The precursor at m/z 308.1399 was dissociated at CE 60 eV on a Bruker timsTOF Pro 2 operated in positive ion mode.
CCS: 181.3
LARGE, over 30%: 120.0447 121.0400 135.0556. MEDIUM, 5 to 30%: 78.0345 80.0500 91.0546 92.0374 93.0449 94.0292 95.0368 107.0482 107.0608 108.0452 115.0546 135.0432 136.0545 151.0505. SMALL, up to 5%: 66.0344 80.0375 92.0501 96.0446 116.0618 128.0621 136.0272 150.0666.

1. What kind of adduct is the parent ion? [M+H]+
2. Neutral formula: C18H17N3O2
3. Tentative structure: COc1cnccc1-c1noc(CC2CC2c2ccccc2)n1
